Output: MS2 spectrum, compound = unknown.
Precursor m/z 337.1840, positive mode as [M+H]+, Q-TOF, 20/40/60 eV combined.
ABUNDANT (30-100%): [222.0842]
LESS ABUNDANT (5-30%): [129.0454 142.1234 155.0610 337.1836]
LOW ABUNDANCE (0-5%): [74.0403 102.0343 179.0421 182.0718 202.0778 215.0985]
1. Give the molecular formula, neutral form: C17H22F2N4O
2. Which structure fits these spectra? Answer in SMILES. CC1(C)CN(CCNc2nc(C(F)F)nc3ccccc23)CCO1
3. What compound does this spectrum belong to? 2-(difluoromethyl)-N-[2-(2,2-dimethylmorpholin-4-yl)ethyl]quinazolin-4-amine
